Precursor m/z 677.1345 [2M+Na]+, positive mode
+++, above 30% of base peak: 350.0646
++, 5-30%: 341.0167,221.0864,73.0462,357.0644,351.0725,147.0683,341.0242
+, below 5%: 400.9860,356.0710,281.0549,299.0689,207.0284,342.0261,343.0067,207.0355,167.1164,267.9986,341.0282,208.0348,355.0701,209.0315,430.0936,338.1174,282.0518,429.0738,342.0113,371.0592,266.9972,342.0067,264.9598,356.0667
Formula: C15H15F2NO3S
Smiles: Cc1cc(F)c(S(=O)(=O)NCc2cccc(CO)c2)cc1F
Instrument: Bruker timsTOF Pro 2
Collision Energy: stepped 20/40/60 eV
Ccs: 241.0
